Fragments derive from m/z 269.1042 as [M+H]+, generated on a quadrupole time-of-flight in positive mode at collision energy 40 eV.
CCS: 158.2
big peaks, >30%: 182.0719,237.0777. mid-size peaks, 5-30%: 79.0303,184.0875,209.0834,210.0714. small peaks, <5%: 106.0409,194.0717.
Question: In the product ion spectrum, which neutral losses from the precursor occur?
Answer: CH4O (methanol) to 237.0777
Question: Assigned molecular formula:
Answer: C14H12N4O2
Question: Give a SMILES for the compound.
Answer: COC(=O)Nc1c(-c2ccccc2)nc2ncccn12
Question: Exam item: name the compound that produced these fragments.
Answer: methyl N-{2-phenylimidazo[1,2-a]pyrimidin-3-yl}carbamate
